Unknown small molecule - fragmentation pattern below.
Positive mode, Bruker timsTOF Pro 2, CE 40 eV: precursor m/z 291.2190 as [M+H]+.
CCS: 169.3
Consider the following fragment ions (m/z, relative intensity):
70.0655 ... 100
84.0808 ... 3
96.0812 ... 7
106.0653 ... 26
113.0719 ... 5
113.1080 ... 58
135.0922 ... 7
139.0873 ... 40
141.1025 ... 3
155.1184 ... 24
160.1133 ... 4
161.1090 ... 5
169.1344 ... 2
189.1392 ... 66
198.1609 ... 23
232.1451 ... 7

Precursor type [M+H]+; M(neutral) = 291.2190 - 1.0073 = 290.2117 Da.
Formula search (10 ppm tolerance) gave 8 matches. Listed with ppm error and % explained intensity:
C13H27FN4O2 -0.3 ppm, 62%
C16H26N4O +3.7 ppm, 99%
C13H30N4OS -8.0 ppm, 59%
C9H23FN10 +9.0 ppm, 64%
Anyone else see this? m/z 139.0873 fits C7H11N2O+ from C16H26N4O but nothing from C9H23FN10.
Formula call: C16H26N4O | +3.7 ppm | RDBE 6
Fragment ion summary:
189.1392 C12H17N2+, loss of C4H10N2O
139.0873 C7H11N2O+, loss of C9H16N2
113.1080 C6H13N2+, loss of C10H14N2O
106.0653 C7H8N+, loss of C9H19N3O
70.0655 C4H8N+, loss of C12H19N3O
Q: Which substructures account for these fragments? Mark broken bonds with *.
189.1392 *C1CCN(CCc2ccncc2)CC1
139.0873 *CN1CCC(NC(*)=O)CC1
113.1080 *CN1CCC(N*)CC1
106.0653 *CCc1ccncc1
Formula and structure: C16H26N4O; CC(C)NC(=O)NC1CCN(CCc2ccncc2)CC1
